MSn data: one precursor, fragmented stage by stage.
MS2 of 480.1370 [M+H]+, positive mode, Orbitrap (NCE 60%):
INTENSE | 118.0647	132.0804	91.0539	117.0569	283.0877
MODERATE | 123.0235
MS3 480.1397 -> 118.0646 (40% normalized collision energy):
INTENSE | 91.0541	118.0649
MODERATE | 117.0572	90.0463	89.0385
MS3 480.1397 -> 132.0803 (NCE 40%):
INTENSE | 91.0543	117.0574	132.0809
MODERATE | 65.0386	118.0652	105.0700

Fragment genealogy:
C25H23FN3O4S+ -(C17H15FN2O4S)-> C8H8N+
C25H23FN3O4S+ -(C16H13FN2O4S)-> C9H10N+
1. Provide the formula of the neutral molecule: C25H22FN3O4S
2. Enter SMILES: CC1Cc2ccccc2N1S(=O)(=O)c1ccc(F)c(C(=O)Nc2ccc3c(c2)CCC(=O)N3)c1
